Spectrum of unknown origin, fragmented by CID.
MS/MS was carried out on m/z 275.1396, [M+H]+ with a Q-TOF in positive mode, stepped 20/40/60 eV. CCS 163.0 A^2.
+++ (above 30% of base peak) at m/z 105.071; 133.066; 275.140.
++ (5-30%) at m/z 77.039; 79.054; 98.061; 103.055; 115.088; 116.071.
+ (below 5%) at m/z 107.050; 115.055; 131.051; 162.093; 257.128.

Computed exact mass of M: 274.1317
Dominant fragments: 133.066 C9H9O+; 115.088 C5H11N2O+; 105.071 C8H9+
Substructure-indicative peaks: 77.039 = phenyl
Neutral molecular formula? C15H18N2O3
Predicted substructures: amide, phenol, benzene ring
What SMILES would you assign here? C(C(N)=O)C1CN(C(=O)C2CCc3cccc(O)c32)C1
